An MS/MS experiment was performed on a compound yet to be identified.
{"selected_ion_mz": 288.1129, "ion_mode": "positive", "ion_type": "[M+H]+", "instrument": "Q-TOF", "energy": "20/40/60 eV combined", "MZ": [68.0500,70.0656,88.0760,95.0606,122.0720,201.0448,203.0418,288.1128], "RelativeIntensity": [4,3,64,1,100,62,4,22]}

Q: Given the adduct [M+H]+, what is the neutral mass? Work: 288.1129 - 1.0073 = 287.1056 Da.
Mass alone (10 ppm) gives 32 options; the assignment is C10H17N5O3S, error +1.4 ppm, RDBE 5.
Product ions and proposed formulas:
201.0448 C6H9N4O2S+, loss of morpholine (C4H9NO)
122.0720 C6H8N3+, loss of C4H10N2O3S
88.0760 C4H10NO+, loss of C6H8N4O2S
68.0500 C4H6N+, loss of C6H12N4O3S
Substructure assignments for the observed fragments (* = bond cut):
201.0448 *S(=O)(=O)NC1CCCn2ncnc21
122.0720 *C1CCCn2ncnc21
88.0760 *N1CCOCC1
These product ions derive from O=S(=O)(NC1CCCn2ncnc21)N1CCOCC1, molecular formula C10H17N5O3S.
Stereochemistry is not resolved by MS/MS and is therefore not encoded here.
